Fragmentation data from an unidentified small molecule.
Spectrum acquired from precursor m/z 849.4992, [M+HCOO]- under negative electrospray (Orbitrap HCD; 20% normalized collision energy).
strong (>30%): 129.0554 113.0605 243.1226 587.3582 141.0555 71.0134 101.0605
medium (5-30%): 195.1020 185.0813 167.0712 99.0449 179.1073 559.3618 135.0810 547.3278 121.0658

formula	C45H72O12
class	Phenylpropanoids and polyketides / Macrolides and analogues
np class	Polyketides / Macrolides / Oligomycins
smiles	CCC1C=CC=CCC(C)C(O)C(C)(O)C(=O)C(C)C(O)C(C)C(=O)C(C)C(O)C(C)C=CC(=O)OC2C(C)C(CC1)OC1(OC(CC(C)O)C(C)CC1=O)C2C
name	Oligomycin B
